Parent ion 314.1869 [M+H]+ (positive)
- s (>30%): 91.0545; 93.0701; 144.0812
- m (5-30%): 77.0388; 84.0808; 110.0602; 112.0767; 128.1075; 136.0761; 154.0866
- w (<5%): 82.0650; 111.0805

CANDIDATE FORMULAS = C12H29Cl2N5 (-1.2 ppm), C18H23N3O2 (+1.9 ppm), C17H28ClNO2 (-3.9 ppm); 26 CHNOPSFCl formulas within 10 ppm
FORMULA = C18H23N3O2
DIAGNOSTIC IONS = 91.0545 = benzyl/tropylium; 84.0808 = tetrahydropyridinium (piperidine type); 77.0388 = phenyl
SMILES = O=C(NCCc1ccc2[nH]ccc2c1)N1C2CCC1CC(O)C2
NAME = 3-hydroxy-N-[2-(1H-indol-5-yl)ethyl]-8-azabicyclo[3.2.1]octane-8-carboxamide
INSTRUMENT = Bruker timsTOF Pro 2
COLLISION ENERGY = 40 eV
CCS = 173.0
